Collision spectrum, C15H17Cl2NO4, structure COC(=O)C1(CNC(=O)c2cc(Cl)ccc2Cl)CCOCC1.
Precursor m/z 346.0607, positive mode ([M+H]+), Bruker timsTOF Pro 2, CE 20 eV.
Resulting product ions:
286.0404/100,
314.0353/94,
97.0653/41,
256.0297/24,
172.9566/10,
189.9826/7,
268.0282/4
